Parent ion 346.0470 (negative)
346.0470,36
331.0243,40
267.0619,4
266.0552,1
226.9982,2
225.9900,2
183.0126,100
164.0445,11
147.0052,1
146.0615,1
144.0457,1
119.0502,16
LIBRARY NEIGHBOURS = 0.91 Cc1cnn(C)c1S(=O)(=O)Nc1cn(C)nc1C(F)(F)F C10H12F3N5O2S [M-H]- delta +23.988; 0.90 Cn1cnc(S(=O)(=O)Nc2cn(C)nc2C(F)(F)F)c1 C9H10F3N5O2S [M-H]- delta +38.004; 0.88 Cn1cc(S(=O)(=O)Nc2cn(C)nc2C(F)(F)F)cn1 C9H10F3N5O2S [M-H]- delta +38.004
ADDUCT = [M-H]-
FORMULA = C13H12F3N3O3S
FRAGMENTS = 331.0243 C12H8F3N3O3S-, 183.0126 C8H7O3S-, 119.0502 C8H7O-
NEUTRAL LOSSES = CH3 (a methyl radical) to 331.0243
SMILES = Cn1cc(NS(=O)(=O)c2ccc3c(c2)CCO3)c(C(F)(F)F)n1
INSTRUMENT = Bruker timsTOF Pro 2
COLLISION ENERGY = 40 eV
CCS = 173.4
